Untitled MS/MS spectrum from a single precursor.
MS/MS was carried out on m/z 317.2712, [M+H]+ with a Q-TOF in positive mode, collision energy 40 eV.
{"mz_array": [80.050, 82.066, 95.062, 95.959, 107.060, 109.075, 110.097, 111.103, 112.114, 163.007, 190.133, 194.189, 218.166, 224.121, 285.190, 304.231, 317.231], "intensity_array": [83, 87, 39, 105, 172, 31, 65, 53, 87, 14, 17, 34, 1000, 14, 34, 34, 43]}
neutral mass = 316.2627
precursor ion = C19H33N4+
formula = C19H32N4
rdbe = 6
smiles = CC1CCCCN1CCC1CCN(Cc2ccnc(N)c2)CC1
